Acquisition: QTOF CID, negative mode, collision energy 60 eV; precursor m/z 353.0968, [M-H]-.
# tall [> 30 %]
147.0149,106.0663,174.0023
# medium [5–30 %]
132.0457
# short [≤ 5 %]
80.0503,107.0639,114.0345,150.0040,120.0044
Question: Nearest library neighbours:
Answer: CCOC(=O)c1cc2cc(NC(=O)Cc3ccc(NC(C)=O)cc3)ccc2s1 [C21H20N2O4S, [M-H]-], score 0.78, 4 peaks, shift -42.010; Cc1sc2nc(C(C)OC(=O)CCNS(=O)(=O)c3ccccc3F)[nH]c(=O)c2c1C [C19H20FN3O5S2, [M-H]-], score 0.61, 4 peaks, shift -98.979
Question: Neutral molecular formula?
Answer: C19H18N2O3S
Question: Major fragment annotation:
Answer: 174.0023 C9H4NOS-, 147.0149 C8H5NS-, 132.0457 C8H6NO-, 106.0663 C7H8N-, 80.0503 C5H6N-
Question: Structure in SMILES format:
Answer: CCOC(=O)c1cc2cc(NC(=O)Cc3ccc(C)nc3)ccc2s1
Question: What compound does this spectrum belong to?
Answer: ethyl 5-[2-(6-methylpyridin-3-yl)acetamido]-1-benzothiophene-2-carboxylate
